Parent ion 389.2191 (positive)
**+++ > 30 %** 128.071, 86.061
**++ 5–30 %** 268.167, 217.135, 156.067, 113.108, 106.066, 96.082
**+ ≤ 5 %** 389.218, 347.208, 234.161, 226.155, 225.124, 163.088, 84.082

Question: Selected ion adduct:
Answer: [M+H]+
Question: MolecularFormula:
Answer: C20H28N4O4
Question: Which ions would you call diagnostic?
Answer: 84.082 = tetrahydropyridinium (piperidine type)
Question: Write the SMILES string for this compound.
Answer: CC(=O)N1CC(O)CC1C(=O)NC1CCN(CC(=O)Nc2ccccc2)CC1
Question: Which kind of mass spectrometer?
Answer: Bruker timsTOF Pro 2
Question: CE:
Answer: 40 eV
Question: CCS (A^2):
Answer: 196.9
